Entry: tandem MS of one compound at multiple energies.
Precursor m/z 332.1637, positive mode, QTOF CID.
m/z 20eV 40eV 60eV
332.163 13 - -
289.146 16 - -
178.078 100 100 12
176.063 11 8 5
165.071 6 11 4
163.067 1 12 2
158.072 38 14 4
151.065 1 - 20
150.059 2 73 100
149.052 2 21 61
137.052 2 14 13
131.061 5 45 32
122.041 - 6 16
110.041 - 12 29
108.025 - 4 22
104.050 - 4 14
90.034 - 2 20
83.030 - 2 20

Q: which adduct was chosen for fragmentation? [M+H]+. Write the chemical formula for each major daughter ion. 178.078 C9H9FN3+; 176.063 C9H7FN3+; 122.041 C7H5FN+; 110.041 C6H5FN+; 108.025 C6H3FN+; 90.034 C6H4N+. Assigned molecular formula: C15H18FN7O. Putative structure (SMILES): Cc1nnnn1-c1cc(NCc2nc(CC(C)C)no2)ccc1F.
